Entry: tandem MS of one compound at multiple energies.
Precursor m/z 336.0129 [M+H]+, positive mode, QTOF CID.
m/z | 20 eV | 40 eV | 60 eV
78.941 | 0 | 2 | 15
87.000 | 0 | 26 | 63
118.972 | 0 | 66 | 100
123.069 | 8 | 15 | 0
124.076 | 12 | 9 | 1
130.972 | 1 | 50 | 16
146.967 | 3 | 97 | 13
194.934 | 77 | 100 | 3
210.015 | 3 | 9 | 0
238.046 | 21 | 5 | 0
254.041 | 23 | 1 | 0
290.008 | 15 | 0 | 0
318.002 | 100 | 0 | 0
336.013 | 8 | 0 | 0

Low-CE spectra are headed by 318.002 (C12H13ClNO3S2+); high-CE spectra are headed by 118.972 (C4H4ClS+).
Fragmentation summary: 318.002 C12H13ClNO3S2+, 290.008 C11H13ClNO2S2+, 194.934 C5H4ClO2S2+, 130.972 C5H4ClS+, 124.076 C7H10NO+, 123.069 C7H9NO+, 118.972 C4H4ClS+
MolecularFormula: C12H14ClNO4S2
Elucidated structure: Cc1cc(S(=O)(=O)N2C3CCC2C(C(=O)O)C3)sc1Cl
